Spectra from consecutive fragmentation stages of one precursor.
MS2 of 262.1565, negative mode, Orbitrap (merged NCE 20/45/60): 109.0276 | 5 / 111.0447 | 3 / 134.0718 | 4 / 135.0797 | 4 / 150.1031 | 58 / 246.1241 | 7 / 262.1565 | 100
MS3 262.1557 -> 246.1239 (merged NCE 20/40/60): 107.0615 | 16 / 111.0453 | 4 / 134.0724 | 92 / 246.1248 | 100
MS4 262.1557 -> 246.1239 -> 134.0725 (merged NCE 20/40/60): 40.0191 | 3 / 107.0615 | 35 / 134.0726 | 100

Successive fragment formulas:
C14H20N3O2- -(CH4)-> C13H16N3O2- -(C6H8O2)-> C7H8N3-
Give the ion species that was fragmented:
[M-H]-
Anyone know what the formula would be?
C14H21N3O2
In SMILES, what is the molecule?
CC(C)(C)c1ncc(NC(=O)C2CCOCC2)cn1
